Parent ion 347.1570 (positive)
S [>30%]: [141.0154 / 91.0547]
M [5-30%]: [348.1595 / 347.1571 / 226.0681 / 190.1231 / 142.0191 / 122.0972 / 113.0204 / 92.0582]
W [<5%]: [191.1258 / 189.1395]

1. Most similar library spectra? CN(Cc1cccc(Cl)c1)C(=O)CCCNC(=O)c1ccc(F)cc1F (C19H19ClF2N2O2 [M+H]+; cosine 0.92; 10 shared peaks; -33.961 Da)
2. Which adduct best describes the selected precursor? [M+H]+
3. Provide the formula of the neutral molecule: C19H20F2N2O2
4. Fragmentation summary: 226.0681 C11H10F2NO2+; 190.1231 C12H16NO+; 141.0154 C7H3F2O+; 113.0204 C6H3F2+; 91.0547 C7H7+
5. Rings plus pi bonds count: 10
6. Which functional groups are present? amide; benzene ring; aryl fluoride
7. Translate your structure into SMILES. CN(Cc1ccccc1)C(=O)CCCNC(=O)c1ccc(F)cc1F
8. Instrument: Bruker timsTOF Pro 2
9. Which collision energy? stepped 20/40/60 eV
10. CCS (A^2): 182.1
